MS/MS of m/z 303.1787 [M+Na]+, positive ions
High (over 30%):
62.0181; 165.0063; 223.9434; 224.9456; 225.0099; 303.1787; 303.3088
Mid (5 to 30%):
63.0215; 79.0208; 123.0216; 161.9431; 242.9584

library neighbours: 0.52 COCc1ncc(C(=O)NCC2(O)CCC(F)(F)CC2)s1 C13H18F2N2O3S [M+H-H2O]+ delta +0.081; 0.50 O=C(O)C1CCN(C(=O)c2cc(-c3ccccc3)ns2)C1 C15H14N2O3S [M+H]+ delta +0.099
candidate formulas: C9H25ClN8 (+1.5 ppm), C14H24N4O2 (-1.6 ppm), C13H28O6 (+3.2 ppm)
formula: C14H24N4O2
groups: urea; pyrazole
smiles: CC(NC(=O)Nc1ccn(C(C)C)n1)C1CCCCO1
instrument: Orbitrap ID-X
collision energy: 20% (normalized)
